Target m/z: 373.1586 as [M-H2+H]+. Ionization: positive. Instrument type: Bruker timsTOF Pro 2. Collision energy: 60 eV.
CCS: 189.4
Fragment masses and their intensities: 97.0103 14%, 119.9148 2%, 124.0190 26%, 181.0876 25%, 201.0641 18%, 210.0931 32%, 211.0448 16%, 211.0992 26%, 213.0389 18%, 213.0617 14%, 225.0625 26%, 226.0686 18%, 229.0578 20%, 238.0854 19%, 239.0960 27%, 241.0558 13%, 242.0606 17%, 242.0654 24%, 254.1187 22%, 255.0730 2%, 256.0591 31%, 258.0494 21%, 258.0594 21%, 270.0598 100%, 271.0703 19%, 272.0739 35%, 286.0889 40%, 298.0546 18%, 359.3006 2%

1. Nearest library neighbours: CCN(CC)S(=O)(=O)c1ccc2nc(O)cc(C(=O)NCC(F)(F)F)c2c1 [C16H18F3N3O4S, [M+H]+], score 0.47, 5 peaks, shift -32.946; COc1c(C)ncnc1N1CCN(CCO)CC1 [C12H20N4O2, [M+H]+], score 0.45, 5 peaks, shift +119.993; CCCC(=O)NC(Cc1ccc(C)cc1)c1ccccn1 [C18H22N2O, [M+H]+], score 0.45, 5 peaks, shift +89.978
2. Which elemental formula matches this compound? C20H26N2O3S
3. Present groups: amide, methoxy, tertiary amine, benzene ring, thiophene
4. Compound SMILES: N1(CC(=O)NCCC)CCc2cc(OC)c(OC)cc2C1c1cccs1
